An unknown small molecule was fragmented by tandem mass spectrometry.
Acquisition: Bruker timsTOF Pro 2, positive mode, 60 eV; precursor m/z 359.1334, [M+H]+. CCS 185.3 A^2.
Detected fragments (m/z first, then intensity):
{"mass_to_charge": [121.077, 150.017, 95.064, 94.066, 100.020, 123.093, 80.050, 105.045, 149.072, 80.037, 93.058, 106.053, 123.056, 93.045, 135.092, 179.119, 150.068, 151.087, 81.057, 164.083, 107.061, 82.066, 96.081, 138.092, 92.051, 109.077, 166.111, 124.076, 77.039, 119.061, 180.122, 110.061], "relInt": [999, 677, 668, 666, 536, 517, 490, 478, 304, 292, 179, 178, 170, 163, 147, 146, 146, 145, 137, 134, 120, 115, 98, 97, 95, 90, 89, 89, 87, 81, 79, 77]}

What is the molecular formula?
C15H17F3N4O3
Inferred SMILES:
CC1Cc2c(nn(C)c2C(=O)NCc2cc(C(F)(F)F)no2)C(C)O1
